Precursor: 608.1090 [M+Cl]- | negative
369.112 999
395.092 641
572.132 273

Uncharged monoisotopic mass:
573.1406
Formula:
C25H22F3N7O4S
Annotate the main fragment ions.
572.132 C25H21F3N7O4S-
What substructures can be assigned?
aniline nitrogen, sulfonamide, urea, benzene ring, pyrimidine, trifluoromethyl
Report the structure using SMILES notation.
CN(c1ccc(NC(=O)Nc2ccc(OC(F)(F)F)cc2)cc1)c1ccnc(Nc2cccc(S(N)(=O)=O)c2)n1
Instrument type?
Orbitrap ID-X
Collision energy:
20% (normalized)
